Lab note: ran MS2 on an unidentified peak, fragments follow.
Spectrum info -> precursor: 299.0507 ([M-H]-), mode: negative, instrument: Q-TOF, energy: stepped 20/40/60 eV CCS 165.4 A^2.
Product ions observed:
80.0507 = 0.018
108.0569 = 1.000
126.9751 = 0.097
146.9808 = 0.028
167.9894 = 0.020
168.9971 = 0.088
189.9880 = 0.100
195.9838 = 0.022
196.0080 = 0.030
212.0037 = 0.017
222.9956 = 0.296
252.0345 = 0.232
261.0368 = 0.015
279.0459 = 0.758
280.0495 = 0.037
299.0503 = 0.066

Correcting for [M-H]-, the parent compound comes out at 299.0507 + 1.0073 = 300.0580 Da.
Mass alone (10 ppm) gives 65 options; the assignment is C12H11ClF2N4O, error -3.2 ppm, RDBE 8.
Main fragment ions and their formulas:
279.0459 C12H9ClFN4O-, loss of hydrogen fluoride (FH)
252.0345 C11H8ClFN3O-, loss of CH2FN
189.9880 C7H3ClF2NO-, loss of C5H7N3
126.9751 C6HClF-, loss of C6H9FN4O
108.0569 C5H6N3-, loss of C7H4ClF2NO
Substructures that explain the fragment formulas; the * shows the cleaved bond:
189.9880 *NC(=O)c1cc(F)c(Cl)cc1F
108.0569 *C(C)(C)c1nnc[nH]1
Solution: 4-chloro-2,5-difluoro-N-[2-(4H-1,2,4-triazol-3-yl)propan-2-yl]benzamide (C12H11ClF2N4O), SMILES CC(C)(NC(=O)c1cc(F)c(Cl)cc1F)c1nnc[nH]1.
